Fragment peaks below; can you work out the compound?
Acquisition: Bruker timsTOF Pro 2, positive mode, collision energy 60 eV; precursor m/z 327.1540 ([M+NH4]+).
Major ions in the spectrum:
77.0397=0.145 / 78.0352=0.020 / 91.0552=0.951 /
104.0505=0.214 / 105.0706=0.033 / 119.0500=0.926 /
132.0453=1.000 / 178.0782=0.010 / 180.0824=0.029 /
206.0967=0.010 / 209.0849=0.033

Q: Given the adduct [M+NH4]+, what is the neutral mass? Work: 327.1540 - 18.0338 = 309.1202 Da.
formula_candidates=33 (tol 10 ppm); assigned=C15H19NO6; error=-3.4 ppm; rdbe=7
Candidate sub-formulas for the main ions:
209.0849 C14H11NO+, loss of CH12NO5
132.0453 C8H6NO+, loss of C7H17NO5
119.0500 C8H7O+, loss of C7H16N2O5
105.0706 C8H9+, loss of C7H14N2O6
91.0552 C7H7+, loss of C8H16N2O6; benzyl/tropylium
77.0397 C6H5+, loss of C9H18N2O6; phenyl
Verdict: 4-[2-(2,6-dimethoxyphenyl)acetyl]morpholine-2-carboxylic acid, formula C15H19NO6, SMILES COc1cccc(OC)c1CC(=O)N1CCOC(C(=O)O)C1.
